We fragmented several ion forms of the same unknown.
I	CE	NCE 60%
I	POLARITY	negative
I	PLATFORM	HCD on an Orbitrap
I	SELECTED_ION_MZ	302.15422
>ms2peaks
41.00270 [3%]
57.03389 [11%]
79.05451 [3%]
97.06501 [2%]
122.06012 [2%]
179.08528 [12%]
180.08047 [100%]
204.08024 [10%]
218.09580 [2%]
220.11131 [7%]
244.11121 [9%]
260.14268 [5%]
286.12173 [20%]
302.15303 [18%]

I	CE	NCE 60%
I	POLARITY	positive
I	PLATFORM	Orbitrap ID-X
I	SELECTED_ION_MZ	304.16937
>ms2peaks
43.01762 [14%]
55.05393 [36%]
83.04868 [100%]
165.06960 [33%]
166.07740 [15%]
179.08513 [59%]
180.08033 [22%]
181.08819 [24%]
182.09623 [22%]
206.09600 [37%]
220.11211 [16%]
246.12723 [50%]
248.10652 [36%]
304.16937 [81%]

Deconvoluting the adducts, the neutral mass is 303.1615 from 302.15422 as [M-H]-; 303.1621 from 304.16937 as [M+H]+.
Formula	C21H21NO
Fragments	from the [M-H]- precursor, 286.12173 C20H16NO-; 244.11121 C18H14N-; 204.08024 C15H10N-; 180.08047 C13H10N-; 179.08528 C14H11-
Smiles	CC1(C)CC(=O)C=C(Nc2ccc3c(c2)Cc2ccccc2-3)C1
